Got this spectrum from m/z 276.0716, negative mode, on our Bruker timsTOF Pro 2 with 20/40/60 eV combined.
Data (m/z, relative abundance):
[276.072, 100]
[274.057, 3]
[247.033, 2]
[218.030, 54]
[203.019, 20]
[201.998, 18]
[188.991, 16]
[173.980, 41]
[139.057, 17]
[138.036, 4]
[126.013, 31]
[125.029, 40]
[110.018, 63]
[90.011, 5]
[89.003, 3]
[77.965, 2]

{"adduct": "[M-H]-", "formula": "C11H16FNO4S", "name": "3-ethoxy-4-fluoro-N-(2-hydroxypropyl)benzene-1-sulfonamide", "smiles": "c1(F)ccc(S(=O)(=O)NCC(C)O)cc1OCC"}
